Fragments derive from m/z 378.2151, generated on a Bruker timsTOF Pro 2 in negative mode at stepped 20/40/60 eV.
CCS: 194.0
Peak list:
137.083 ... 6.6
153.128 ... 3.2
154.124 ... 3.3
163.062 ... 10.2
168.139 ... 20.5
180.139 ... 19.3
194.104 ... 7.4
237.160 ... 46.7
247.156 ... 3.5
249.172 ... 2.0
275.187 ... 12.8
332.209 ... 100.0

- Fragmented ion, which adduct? [M+HCOO]-
- Precursor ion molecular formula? C18H28N5O4-
- Main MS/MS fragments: 332.209 C17H26N5O2-; 237.160 C13H21N2O2-; 168.139 C10H18NO-
- Composition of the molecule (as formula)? C17H27N5O2
- Substructure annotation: amide
- Translate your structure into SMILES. CNC(=O)C1Cn2c(C)nnc2CN1C(=O)C1CC(C(C)(C)C)C1
